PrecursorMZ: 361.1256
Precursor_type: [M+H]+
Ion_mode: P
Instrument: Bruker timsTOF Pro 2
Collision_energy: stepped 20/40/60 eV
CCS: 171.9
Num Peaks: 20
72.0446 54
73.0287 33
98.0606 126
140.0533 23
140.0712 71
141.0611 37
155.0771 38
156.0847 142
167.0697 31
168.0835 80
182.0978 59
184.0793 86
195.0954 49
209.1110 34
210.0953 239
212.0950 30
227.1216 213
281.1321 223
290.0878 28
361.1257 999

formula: C15H24N2O4S2
smiles: CC(C)(C)c1csc(C2CN(C(=O)CCS(C)(=O)=O)CCO2)n1
